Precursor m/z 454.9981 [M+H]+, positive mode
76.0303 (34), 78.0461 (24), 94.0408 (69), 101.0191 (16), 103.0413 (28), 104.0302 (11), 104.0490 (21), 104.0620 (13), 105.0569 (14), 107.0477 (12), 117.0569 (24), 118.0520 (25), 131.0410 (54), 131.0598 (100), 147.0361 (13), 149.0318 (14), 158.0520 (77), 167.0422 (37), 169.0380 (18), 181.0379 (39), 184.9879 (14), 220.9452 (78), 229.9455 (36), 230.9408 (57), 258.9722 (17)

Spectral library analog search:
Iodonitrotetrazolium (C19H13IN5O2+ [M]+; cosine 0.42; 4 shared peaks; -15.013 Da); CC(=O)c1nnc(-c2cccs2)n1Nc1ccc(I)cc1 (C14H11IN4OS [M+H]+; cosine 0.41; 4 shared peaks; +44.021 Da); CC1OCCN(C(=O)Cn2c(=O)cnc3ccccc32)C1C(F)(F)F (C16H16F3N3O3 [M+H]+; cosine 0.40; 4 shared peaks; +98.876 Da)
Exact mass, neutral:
453.9914
Candidate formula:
C14H11F4IN4O
Structure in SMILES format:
O=C(Cn1nc(C(F)F)cc1C(F)F)NN=Cc1cccc(I)c1
Instrument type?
Orbitrap ID-X
Energy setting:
NCE 60%
